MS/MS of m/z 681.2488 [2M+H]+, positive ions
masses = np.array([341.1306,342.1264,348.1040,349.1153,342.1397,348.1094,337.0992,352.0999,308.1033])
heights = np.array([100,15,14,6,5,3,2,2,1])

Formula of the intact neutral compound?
C19H17FN2O3
Give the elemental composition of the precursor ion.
C38H35F2N4O6+
MS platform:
Bruker timsTOF Pro 2
CE:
20 eV
